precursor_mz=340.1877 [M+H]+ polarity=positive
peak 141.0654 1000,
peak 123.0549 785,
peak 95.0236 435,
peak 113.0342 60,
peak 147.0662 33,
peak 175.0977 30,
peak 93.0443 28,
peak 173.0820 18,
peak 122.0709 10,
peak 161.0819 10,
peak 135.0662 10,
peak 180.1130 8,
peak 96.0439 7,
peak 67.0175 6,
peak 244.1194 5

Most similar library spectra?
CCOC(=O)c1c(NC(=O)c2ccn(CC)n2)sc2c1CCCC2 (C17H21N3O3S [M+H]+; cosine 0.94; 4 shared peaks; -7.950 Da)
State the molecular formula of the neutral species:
C17H21N7O
Parent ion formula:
C17H22N7O+
What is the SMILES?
n1(CC)ccc(C(=O)N2CCCN(c3nnc4ccccn34)CC2)n1
Instrument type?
Orbitrap ID-X
Collision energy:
NCE 60
